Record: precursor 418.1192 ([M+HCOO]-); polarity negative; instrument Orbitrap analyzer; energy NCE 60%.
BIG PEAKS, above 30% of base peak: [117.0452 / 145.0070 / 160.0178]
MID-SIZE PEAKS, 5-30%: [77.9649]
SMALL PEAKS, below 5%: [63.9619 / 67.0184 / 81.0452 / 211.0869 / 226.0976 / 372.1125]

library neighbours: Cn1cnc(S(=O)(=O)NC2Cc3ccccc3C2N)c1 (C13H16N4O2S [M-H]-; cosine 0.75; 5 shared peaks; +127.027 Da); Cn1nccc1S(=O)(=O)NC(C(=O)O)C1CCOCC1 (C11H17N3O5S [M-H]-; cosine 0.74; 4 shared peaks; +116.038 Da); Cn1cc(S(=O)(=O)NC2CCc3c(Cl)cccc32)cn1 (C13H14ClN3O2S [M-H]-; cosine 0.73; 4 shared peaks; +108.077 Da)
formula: C17H19N5O3S
smiles: Cn1cnc(S(=O)(=O)N2CCC(C(=O)Nc3cccc(C#N)c3)CC2)c1
